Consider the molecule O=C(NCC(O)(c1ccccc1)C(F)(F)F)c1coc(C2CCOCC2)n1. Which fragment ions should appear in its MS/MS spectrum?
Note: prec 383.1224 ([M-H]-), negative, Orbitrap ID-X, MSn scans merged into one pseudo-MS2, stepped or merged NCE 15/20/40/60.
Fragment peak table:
(313.1193 1.000)
(270.1134 0.185)
(207.0774 0.275)
(160.0403 0.092)
(152.0716 0.105)
(128.0717 0.181)
(67.0300 0.134)
(41.9983 0.137)
